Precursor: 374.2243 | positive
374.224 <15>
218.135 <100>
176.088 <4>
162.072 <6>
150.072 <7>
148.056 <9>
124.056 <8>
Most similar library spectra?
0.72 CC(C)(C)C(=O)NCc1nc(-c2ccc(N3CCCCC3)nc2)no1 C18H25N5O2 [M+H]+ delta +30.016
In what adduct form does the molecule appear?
[M+H]+
Molecular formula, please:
C21H28FN3O2
What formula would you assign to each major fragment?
218.135 C14H17FN+, 162.072 C10H9FN+, 150.072 C9H9FN+, 148.056 C9H7FN+, 124.056 C7H7FN+
Structure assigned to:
1-(2-{4'-fluoro-1',2'-dihydrospiro[cyclopentane-1,3'-indol]-1'-yl}propanoyl)piperidine-3-carboxamide
Translate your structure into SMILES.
CC(C(=O)N1CCCC(C(N)=O)C1)N1CC2(CCCC2)c2c(F)cccc21
Instrument:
Bruker timsTOF Pro 2
Collision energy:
20/40/60 eV combined
Collision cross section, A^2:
185.8
